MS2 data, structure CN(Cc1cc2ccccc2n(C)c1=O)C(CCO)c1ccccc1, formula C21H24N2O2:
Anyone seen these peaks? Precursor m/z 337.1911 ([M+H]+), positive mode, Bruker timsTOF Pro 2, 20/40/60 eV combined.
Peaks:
picco 172.076 int. 100 (C11H10NO+) / picco 203.119 int. 54 (C12H15N2O+) / picco 144.081 int. 41 (C10H10N+) / picco 91.055 int. 35 (C7H7+) / picco 337.192 int. 29 (C21H25N2O2+) / picco 105.070 int. 29 (C8H9+) / picco 117.070 int. 9 (C9H9+) / picco 103.055 int. 5 (C8H7+) / picco 77.039 int. 3 (C6H5+) / picco 115.055 int. 3 (C9H7+)
picco 79.055 int. 3 (C6H7+) / picco 143.074 int. 3 (C10H9N+)
CCS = 181.4
